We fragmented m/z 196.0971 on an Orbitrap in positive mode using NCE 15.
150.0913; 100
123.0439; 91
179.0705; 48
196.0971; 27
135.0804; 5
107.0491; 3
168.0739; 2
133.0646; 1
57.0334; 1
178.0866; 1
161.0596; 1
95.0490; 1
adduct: [M+H]+
formula: C10H13NO3
precursor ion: C10H14NO3+
fragments: 179.0705 C10H11O3+; 150.0913 C9H12NO+; 135.0804 C9H11O+; 107.0491 C7H7O+
neutral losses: H3N (ammonia) to 179.0705; CH2O2 (formic acid (or H2O + CO)) to 150.0913
smiles: CC(N)(Cc1ccc(O)cc1)C(=O)O
name: Metyrosine
